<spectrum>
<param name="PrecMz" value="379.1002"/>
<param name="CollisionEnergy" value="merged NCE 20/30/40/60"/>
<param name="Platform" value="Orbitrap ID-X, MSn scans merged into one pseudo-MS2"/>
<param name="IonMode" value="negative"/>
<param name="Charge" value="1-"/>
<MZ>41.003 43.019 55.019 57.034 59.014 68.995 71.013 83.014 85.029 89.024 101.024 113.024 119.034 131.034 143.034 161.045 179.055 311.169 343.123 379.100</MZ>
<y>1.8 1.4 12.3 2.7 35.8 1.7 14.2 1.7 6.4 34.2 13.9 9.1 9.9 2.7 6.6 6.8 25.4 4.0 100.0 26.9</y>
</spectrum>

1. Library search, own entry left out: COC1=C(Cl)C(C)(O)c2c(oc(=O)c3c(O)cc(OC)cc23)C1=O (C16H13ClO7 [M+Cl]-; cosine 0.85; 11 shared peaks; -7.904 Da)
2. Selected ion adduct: [M+Cl]-
3. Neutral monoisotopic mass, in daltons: 344.1319
4. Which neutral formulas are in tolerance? C11H26Cl2N6S (-2.5 ppm), C12H24O11 (-3.1 ppm), C14H18F2N4O4 (+3.4 ppm); 35 CHNOPSFCl formulas within 5 ppm
5. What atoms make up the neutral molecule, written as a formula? C12H24O11
6. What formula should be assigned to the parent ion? C12H24ClO11-
7. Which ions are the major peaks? 343.123 C12H23O11-, 179.055 C6H11O6-, 119.034 C4H7O4-, 101.024 C4H5O3-, 89.024 C3H5O3-, 71.013 C3H3O2-, 59.014 C2H3O2-, 55.019 C3H3O-
8. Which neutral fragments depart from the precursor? ClH (hydrogen chloride) to 343.123
9. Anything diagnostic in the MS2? 113.024 = hexuronic-acid or hexose ring fragment, 59.014 = acetate or sugar cross-ring ion
10. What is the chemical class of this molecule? Fatty Acyls / Fatty acyl glycosides
11. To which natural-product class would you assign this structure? Carbohydrates > Saccharides > Disaccharides
12. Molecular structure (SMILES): OCC(O)C(O)C(OC1OC(CO)C(O)C(O)C1O)C(O)CO
13. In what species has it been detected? Helianthus annuus
